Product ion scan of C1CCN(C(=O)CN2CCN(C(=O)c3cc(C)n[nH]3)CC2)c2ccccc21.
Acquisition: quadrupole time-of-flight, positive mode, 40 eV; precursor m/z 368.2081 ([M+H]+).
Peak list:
98.0843 <59>;
99.0924 <208>;
108.0563 <60>;
109.0406 <568>;
152.0825 <889>;
178.0984 <188>;
189.1142 <45>;
207.1247 <1000>
Collision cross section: 197.2
